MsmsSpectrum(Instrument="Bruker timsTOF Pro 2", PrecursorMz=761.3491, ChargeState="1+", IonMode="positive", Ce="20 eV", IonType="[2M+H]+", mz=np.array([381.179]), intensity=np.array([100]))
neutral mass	380.1712
formula	C20H23F3N2O2
